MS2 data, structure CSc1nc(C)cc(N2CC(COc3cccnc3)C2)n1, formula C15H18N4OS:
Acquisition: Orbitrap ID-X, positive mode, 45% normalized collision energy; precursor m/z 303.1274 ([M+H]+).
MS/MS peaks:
peak_list = [(96.0442, 0.06), (133.0520, 0.04), (139.0323, 0.05), (148.0755, 0.08), (156.0587, 0.02), (166.0433, 0.06), (168.0588, 1.00), (179.0639, 0.02), (194.0744, 0.04), (208.0901, 0.28), (303.1271, 0.17)]
